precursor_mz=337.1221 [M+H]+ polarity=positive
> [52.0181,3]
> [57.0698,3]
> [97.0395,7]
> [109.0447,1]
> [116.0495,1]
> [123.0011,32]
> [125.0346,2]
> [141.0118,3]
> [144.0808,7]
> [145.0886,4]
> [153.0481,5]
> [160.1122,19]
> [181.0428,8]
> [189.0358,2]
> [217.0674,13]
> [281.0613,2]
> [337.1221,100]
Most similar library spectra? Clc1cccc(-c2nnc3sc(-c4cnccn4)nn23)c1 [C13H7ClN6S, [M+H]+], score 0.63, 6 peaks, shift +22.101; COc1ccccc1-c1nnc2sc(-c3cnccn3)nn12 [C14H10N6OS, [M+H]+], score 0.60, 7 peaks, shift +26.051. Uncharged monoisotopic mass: 336.1157. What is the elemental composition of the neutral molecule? C17H16N6S. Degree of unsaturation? 13. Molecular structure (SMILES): CC(C)(C)c1ccc(-c2nnc3sc(-c4cnccn4)nn23)cc1. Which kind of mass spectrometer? Orbitrap ID-X. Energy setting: merged NCE 20/60.
